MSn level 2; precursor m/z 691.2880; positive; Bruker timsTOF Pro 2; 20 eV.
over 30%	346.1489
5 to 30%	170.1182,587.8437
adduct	[2M+H]+
neutral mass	345.1413
formula	C14H18F3N5O2
smiles	CN1CC2C(CCCN2C(=O)Nc2cnn(C)c2C(F)(F)F)C1=O
